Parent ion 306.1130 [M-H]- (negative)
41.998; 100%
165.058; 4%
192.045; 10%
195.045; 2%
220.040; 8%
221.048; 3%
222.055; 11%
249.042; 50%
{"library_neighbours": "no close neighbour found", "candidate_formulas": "C11H18F5NO3 (-1.3 ppm), C19H17NO3 (-1.8 ppm), C14H26ClNS2 (+2.5 ppm), C12H14FN7O2 (+3.2 ppm); 19 CHNOPSFCl formulas within 5 ppm", "formula": "C19H17NO3", "fragments": "249.042 C15H7NO3-, 222.055 C14H8NO2-, 41.998 CNO-", "smiles": "CC(C)(C)C(=O)Nc1ccc2c(c1)C(=O)C(=O)c1ccccc1-2", "instrument": "Orbitrap ID-X", "collision_energy": "NCE 60"}
